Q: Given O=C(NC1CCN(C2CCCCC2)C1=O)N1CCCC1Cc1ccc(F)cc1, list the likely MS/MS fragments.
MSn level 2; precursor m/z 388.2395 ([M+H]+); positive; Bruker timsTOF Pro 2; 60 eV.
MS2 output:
strong (>30%): 99.056 [C4H7N2O+] 109.045 [C7H6F+] 135.061 [C9H8F+] 206.098 [C12H13FNO+]
medium (5-30%): 115.055 127.051 [C5H7N2O2+] 133.046 [C9H6F+] 146.049 161.076 [C11H10F+] 163.093 [C11H12F+] 164.052 [C9H7FNO+] 178.103 [C11H13FN+] 180.119 [C11H15FN+] 188.088 [C12H11FN+]
weak (<5%): 83.030 83.087 [C6H11+]
Collision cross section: 190.0
